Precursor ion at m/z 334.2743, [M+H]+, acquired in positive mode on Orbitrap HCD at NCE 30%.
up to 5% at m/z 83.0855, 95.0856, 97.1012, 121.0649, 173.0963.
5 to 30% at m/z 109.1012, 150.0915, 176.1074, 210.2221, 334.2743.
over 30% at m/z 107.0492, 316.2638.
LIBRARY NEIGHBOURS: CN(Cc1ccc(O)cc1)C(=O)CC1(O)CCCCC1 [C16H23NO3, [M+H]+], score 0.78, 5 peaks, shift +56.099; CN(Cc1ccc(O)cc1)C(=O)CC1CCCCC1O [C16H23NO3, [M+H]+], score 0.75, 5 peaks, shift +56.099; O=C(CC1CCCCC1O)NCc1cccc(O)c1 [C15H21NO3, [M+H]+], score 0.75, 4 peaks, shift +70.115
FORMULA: C21H35NO2
NEUTRAL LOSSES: H2O (water) to 316.2638
DIAGNOSTIC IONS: 107.0492 = hydroxybenzyl
CLASS: Benzenoids > Benzene and substituted derivatives > Phenethylamines
NP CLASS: Alkaloids; Peptide alkaloids
NAME: 4-[(E)-3-Hydroxy-8,10-dimethyl-2-(methylamino)dodec-6-enyl]phenol
SMILES: CCC(C)CC(C)C=CCCC(O)C(Cc1ccc(O)cc1)NC
MAIN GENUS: Pseudallescheria
